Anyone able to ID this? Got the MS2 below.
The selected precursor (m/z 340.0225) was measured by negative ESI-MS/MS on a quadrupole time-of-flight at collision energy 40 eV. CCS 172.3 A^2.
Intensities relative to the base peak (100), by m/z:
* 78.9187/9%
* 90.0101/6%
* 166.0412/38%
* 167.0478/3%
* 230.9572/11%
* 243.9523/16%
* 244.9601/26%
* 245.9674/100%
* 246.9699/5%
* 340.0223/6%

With [M-H]- as the ion type, we get M = 340.0225 + 1.0073 = 341.0298.
The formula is C15H12BrN5 (+6.4 ppm, RDBE 12).
Fragment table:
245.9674 C10H5BrN3-, loss of C5H6N2
244.9601 C10H4BrN3-, loss of C5H7N2
243.9523 C10H3BrN3-, loss of C5H8N2
230.9572 C10H4BrN2-, loss of C5H7N3
166.0412 C10H4N3-, loss of C5H7BrN2
Answer: C15H12BrN5, Cn1cc(CNc2c(C#N)cnc3c(Br)cccc23)cn1
